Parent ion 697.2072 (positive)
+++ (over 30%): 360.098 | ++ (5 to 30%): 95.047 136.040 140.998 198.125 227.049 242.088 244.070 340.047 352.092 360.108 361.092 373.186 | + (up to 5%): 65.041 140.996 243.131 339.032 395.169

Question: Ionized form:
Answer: [2M+Na]+
Question: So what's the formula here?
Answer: C15H19N3O4S
Question: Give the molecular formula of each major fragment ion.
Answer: 140.998 C4H6NaO2S+; 136.040 C7H6NO2+
Question: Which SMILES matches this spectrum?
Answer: Cc1c(C(=O)NCCc2ccco2)cnn1C1CCS(=O)(=O)C1
Question: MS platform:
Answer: Bruker timsTOF Pro 2
Question: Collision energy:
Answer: 60 eV
Question: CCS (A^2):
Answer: 254.0
